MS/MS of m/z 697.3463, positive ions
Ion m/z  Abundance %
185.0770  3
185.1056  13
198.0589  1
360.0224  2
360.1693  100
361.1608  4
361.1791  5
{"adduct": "[2M+Na]+", "formula": "C20H23N3O2", "groups": "phenol; urea; benzene ring; pyridine", "smiles": "O=C(NC1CCc2c(O)cccc21)N(C1CC1)C(C)c1ccccn1", "instrument": "Bruker timsTOF Pro 2", "collision_energy": "40 eV", "ccs": "259.5"}
